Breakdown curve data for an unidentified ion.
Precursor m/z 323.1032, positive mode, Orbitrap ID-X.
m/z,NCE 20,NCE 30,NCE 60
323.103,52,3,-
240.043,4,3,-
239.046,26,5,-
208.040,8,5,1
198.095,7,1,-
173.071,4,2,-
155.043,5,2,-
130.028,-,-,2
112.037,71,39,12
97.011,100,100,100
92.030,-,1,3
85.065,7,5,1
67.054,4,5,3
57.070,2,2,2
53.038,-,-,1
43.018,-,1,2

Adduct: [M+H]+
Formula: C13H17F3N2O2S
Smiles: O=C(NC1CCOCC1)N(Cc1ccsc1)CC(F)(F)F
